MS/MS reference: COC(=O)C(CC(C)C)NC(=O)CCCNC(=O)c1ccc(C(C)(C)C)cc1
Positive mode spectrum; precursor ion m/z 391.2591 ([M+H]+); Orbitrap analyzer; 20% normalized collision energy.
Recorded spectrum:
71.0852/0.07 <C5H11+>
86.0961/0.06 <C5H12N+>
146.1172/0.05 <C7H16NO2+>
149.0232/0.31
161.0961/1.00 <C11H13O+>
167.0340/0.07
213.1601/0.31 <C11H21N2O2+>
214.1439/0.06 <C11H20NO3+>
246.1491/0.30 <C15H20NO2+>
331.2393/0.19 <C20H31N2O2+>
359.2342/0.07 <C21H31N2O3+>
391.2610/0.22 <C22H35N2O4+>
